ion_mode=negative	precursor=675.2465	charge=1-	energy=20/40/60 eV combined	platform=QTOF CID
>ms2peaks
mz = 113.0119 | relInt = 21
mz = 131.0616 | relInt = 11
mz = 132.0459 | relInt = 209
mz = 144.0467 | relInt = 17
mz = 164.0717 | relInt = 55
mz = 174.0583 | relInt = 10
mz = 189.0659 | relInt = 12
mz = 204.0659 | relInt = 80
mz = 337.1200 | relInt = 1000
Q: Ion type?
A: [2M-H]-
Q: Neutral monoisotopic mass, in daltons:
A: 338.1267
Q: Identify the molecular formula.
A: C19H18N2O4
Q: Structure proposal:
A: N#CCc1ccc(OCC(=O)NC(Cc2ccccc2)C(=O)O)cc1
Q: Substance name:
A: 2-{2-[4-(cyanomethyl)phenoxy]acetamido}-3-phenylpropanoic acid
